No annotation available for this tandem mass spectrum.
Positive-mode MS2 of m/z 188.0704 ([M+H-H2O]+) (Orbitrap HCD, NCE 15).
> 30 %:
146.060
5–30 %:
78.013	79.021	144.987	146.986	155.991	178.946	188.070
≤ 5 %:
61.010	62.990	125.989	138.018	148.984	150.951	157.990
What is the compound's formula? C11H11NO3
What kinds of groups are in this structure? carboxylic acid, lactam, benzene ring
What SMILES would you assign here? O=C(O)CCN1Cc2ccccc2C1=O
